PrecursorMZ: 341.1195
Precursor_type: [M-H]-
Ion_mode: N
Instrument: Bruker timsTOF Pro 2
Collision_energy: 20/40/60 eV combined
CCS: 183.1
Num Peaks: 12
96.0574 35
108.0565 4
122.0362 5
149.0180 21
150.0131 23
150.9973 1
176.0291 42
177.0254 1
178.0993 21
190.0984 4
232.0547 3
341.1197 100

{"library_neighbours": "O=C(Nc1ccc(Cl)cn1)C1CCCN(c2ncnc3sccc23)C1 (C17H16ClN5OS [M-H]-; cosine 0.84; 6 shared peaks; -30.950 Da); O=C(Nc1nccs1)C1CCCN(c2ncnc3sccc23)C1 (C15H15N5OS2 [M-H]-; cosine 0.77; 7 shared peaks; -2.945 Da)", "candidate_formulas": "C16H18N6OS (+1.5 ppm), C17H20F2O5 (-3.2 ppm), C11H18F4N6S (+5.3 ppm), C16H23FN2OS2 (+9.3 ppm); 73 CHNOPSFCl formulas within 10 ppm", "formula": "C16H18N6OS", "fragments": "190.0984 C10H12N3O-; 178.0993 C9H12N3O-; 176.0291 C8H6N3S-; 150.0131 C6H4N3S-; 149.0180 C7H5N2S-; 122.0362 C5H4N3O-; 108.0565 C5H6N3-; 96.0574 C4H6N3-", "smiles": "Cc1cc(NC(=O)C2CCCN(c3ncnc4sccc34)C2)[nH]n1"}
